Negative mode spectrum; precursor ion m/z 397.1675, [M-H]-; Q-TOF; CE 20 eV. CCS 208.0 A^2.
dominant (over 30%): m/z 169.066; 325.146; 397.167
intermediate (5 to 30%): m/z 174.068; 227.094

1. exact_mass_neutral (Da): 398.1743
2. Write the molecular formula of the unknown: C24H22N4O2
3. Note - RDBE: 16
4. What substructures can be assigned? amide; benzene ring
5. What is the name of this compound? 2-{[1,1'-biphenyl]-4-yloxy}-N-[3-(4-methyl-4H-1,2,4-triazol-3-yl)phenyl]propanamide
6. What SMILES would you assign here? c1nnc(-c2cccc(NC(=O)C(C)Oc3ccc(-c4ccccc4)cc3)c2)n1C
